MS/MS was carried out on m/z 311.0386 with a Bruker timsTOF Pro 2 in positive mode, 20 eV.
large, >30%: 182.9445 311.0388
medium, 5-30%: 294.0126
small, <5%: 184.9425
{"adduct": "[M+H]+", "neutral_mass": "310.0317", "formula": "C13H15BrN2O2", "fragments": "294.0126 C13H13BrNO2+; 182.9445 C7H4BrO+", "groups": "amide, benzene ring, pyrrolidine, aryl bromide", "smiles": "CC1CN(C(=O)c2ccccc2Br)CC1C(N)=O", "name": "(3S,4S)-1-(2-bromobenzoyl)-4-methylpyrrolidine-3-carboxamide"}
